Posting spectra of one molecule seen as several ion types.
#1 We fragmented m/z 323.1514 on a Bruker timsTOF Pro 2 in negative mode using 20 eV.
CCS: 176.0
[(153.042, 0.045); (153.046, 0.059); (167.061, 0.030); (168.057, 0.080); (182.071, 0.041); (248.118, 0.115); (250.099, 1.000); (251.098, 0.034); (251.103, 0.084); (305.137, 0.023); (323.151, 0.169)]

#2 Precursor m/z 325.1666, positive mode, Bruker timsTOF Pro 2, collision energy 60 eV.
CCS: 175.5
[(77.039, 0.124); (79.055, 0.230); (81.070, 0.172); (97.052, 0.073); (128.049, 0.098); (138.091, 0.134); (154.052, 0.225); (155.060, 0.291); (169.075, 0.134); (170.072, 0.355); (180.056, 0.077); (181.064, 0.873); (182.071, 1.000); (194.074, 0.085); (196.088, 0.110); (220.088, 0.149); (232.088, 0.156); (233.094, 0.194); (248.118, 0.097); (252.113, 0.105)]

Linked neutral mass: 324.1587 from 323.1514 as [M-H]-, 324.1593 from 325.1666 as [M+H]+
{"formula": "C18H20N4O2", "fragments": "from the [M-H]- precursor, 250.099 C15H12N3O-, 248.118 C16H14N3-, 182.071 C11H8N3-, 168.057 C10H6N3-, 153.046 C10H5N2-", "smiles": "CNC(=O)CC1(O)CCCN(c2c(C#N)cnc3ccccc23)C1", "name": "2-[1-(3-cyanoquinolin-4-yl)-3-hydroxypiperidin-3-yl]-N-methylacetamide"}
